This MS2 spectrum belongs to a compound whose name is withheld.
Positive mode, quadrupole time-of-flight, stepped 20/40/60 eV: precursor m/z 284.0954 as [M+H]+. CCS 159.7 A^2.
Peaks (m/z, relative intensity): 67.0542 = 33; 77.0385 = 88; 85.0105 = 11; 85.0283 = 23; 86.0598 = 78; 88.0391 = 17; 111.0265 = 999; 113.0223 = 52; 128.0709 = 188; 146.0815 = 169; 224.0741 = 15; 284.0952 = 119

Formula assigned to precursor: C13H18NO4S+. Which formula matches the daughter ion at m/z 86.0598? C4H8NO+. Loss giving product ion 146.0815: C7H6OS. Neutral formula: C13H17NO4S. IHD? 6. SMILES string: CC(C(=O)N1CCOC(CC(=O)O)C1)c1cccs1.
